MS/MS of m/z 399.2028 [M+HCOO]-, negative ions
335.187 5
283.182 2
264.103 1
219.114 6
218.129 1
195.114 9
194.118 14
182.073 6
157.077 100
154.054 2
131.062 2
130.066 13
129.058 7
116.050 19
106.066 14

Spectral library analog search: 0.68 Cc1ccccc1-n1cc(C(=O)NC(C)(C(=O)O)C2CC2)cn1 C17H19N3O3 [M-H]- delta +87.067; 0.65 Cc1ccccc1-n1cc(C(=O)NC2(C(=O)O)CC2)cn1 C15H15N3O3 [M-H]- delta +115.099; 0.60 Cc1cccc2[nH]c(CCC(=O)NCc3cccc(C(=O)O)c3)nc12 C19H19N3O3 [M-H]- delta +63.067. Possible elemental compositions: C20H26N4O2 (-2.8 ppm), C13H26N10S (-4.7 ppm), C8H23F5N10 (+5.3 ppm); 38 CHNOPSFCl formulas within 10 ppm. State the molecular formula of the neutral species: C20H26N4O2. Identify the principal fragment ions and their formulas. 195.114 C10H15N2O2-; 157.077 C10H9N2-; 106.066 C7H8N-. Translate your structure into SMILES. Cc1ccccc1-n1cc(C(=O)NC2(C(N)=O)CCC(C)(C)CC2)cn1. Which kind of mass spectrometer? Bruker timsTOF Pro 2. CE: 60 eV. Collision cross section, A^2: 200.0.
